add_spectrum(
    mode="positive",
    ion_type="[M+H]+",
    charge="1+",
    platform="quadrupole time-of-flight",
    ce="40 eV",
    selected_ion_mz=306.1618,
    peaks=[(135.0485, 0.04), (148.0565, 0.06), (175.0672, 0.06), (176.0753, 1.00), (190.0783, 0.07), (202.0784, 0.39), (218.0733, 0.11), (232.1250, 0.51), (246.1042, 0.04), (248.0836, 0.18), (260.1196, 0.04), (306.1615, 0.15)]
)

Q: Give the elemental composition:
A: C16H20FN3O2
Q: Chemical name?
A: 2-ethoxy-N-{[3-fluoro-4-(1H-imidazol-1-yl)phenyl]methyl}butanamide
Q: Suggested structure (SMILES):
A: CCOC(CC)C(=O)NCc1ccc(-n2ccnc2)c(F)c1
